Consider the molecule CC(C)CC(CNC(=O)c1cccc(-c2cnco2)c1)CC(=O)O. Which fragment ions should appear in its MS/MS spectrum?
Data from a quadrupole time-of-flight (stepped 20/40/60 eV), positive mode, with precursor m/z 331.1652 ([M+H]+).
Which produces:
	productMz 89.0391, abundance 39
	productMz 116.0502, abundance 12
	productMz 117.0343, abundance 6
	productMz 142.1230, abundance 2
	productMz 144.0453, abundance 19
	productMz 172.0402, abundance 100
CCS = 183.6
